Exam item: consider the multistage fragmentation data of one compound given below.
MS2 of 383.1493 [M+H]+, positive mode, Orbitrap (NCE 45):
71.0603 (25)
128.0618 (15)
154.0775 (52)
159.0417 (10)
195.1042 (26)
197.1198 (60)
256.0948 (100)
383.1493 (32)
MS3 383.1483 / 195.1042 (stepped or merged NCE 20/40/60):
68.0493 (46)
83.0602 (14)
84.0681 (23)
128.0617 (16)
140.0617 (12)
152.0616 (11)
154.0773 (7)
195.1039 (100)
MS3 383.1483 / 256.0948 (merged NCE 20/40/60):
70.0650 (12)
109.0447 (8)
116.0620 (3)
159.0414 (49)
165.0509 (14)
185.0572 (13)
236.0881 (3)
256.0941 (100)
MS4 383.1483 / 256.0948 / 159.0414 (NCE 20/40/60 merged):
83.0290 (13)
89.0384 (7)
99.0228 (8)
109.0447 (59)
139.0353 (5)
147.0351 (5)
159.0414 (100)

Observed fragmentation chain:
C18H19F4N4O+, minus C9H7F3O gives C9H12FN4+
C18H19F4N4O+, minus C5H6FN3 gives C13H13F3NO+, minus C5H7NO gives C8H6F3+
- Determine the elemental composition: C18H18F4N4O
- Inferred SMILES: c1(C)ncnc(N2CCN(C(=O)Cc3cccc(C(F)(F)F)c3)CC2)c1F
